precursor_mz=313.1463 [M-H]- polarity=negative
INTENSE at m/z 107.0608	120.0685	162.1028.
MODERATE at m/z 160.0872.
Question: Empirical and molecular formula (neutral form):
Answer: C17H19FN4O
Question: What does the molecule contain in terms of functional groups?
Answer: urea, benzene ring, pyrazole, aryl fluoride
Question: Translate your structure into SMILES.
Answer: O=C(NCc1ccc(F)cc1)N1CCn2nc(C3CC3)cc2C1
Question: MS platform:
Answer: Orbitrap ID-X
Question: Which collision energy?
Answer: NCE 60
